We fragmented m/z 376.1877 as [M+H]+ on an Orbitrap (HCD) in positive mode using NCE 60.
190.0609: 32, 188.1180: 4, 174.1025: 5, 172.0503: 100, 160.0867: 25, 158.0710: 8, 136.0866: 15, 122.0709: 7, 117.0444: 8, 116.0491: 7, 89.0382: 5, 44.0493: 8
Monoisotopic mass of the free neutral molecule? 375.1808
Molecular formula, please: C20H21N7O
Assign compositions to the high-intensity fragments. 172.0503 C9H6N3O+; 160.0867 C9H10N3+; 136.0866 C7H10N3+; 117.0444 C7H5N2+; 44.0493 C2H6N+
Enter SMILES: Cc1ccnc(N2CC3CN(C(=O)c4cnn(-c5ccccc5)n4)CC3C2)n1
